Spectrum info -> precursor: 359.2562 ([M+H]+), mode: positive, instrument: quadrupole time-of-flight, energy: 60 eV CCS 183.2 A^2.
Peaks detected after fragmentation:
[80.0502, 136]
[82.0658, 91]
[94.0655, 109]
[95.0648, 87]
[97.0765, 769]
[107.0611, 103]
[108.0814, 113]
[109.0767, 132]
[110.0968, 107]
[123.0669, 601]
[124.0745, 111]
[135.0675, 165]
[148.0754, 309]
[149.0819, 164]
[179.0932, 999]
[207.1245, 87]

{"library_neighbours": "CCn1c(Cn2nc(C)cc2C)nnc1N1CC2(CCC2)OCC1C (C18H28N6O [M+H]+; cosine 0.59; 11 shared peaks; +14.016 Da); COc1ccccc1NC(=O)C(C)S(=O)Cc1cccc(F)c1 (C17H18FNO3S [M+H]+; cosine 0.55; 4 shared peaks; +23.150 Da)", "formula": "C19H30N6O", "groups": "pyrazole", "smiles": "Cc1cc(C)n(Cc2nnc(N3CCOCC4(CC4)C3)n2CC(C)C)n1"}
